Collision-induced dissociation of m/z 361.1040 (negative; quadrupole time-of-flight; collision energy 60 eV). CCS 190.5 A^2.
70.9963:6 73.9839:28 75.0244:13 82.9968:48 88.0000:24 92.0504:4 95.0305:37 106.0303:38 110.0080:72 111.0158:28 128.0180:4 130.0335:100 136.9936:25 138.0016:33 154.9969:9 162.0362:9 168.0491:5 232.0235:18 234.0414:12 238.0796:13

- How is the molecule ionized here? [M-H]-
- Possible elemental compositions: C12H27ClN2O4S2 (+3.3 ppm), C18H19FN2O3S (+3.4 ppm), C16H23ClO7 (-5.4 ppm), C18H16F2N2O4 (+9.6 ppm), C11H24FN2O6PS (+10.0 ppm); 116 CHNOPSFCl formulas within 10 ppm
- Elemental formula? C18H19FN2O3S
- Which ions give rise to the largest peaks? 232.0235 C12H7FNOS-; 138.0016 C6H4NOS-; 136.9936 C6H3NOS-; 95.0305 C6H4F-; 75.0244 C6H3-
- Structure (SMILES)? Cc1cc(NC(=O)c2cccc(F)c2)sc1C(=O)N1CCOC(C)C1
